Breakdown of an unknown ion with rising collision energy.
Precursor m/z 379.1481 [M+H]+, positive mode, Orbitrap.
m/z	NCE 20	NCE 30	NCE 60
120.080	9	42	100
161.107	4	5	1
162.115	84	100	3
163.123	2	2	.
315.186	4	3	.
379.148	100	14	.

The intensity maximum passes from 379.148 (C19H24FN2O3S+) at low energy to 120.080 (C8H10N+) at high energy.
fragments	162.115 C10H14N2+; 120.080 C8H10N+
formula	C19H23FN2O3S
smiles	O=S(=O)(CCCOc1ccc(F)cc1)N1CCN(c2ccccc2)CC1
